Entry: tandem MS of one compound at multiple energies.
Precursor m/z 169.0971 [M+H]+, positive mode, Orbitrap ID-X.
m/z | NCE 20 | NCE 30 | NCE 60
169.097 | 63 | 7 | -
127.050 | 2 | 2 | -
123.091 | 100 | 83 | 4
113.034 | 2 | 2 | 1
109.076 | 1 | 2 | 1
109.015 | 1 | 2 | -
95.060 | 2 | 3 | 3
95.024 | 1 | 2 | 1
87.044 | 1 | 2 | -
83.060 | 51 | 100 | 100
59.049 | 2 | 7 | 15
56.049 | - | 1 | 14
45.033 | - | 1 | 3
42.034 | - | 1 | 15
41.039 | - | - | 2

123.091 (C7H11N2+) rules the low-energy spectrum, and 83.060 (C4H7N2+) rules the high-energy one.
Fragments: 123.091 C7H11N2+; 83.060 C4H7N2+; 59.049 C3H7O+
Formula: C8H12N2O2
Smiles: Cc1ccn(C(C)(C)C(=O)O)n1
